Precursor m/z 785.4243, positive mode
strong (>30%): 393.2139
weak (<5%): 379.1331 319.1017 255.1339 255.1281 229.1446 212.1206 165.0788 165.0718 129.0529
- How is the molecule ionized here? [2M+H]+
- Neutral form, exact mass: 392.2073
- Identify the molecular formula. C20H24N8O
- Anyone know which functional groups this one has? urea, benzene ring, pyrimidine
- Predicted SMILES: CN(C)c1ncc(NC(=O)NC2CCc3nnc(Cc4ccccc4)n3C2)cn1
- MS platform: Bruker timsTOF Pro 2
- Collision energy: 20/40/60 eV combined
- Collision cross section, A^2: 269.7
